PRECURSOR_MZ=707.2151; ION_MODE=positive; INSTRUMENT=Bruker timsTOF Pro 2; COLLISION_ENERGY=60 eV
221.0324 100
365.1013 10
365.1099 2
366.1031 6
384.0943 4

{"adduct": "[2M+Na]+", "neutral_mass": "342.1117", "formula": "C20H14N4O2", "fragments": "365.1013 C20H14N4NaO2+; 221.0324 C11H6N2NaO2+", "rdbe": "16", "name": "6-oxo-N-(quinolin-8-yl)-1,6-dihydro-[2,2'-bipyridine]-5-carboxamide", "smiles": "O=C(Nc1cccc2cccnc12)c1ccc(-c2ccccn2)[nH]c1=O"}
